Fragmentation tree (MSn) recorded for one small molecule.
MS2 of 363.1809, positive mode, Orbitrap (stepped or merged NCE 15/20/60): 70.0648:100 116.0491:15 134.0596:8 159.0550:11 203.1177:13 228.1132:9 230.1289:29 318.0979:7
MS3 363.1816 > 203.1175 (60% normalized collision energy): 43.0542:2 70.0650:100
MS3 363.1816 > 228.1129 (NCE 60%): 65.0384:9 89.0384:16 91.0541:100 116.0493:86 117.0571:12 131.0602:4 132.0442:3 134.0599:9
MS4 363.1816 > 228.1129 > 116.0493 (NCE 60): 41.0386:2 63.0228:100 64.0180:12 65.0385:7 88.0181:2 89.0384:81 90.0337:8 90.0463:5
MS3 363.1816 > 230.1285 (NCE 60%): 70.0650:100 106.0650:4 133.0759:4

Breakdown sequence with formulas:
C21H23N4O2+ -(C9H8N2O)-> C12H15N2O+
C21H23N4O2+ -(C8H9NO)-> C13H14N3O+ -(C5H8N2O)-> C8H6N+
C21H23N4O2+ -(C8H7NO)-> C13H16N3O+
How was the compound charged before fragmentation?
[M+H]+
Which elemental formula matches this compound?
C21H22N4O2
Best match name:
N-(4-methylphenyl)-2-[3-(2-methylphenyl)-1,2,4-oxadiazol-5-yl]pyrrolidine-1-carboxamide
Structure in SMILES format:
Cc1ccc(NC(=O)N2CCCC2c2nc(-c3ccccc3C)no2)cc1
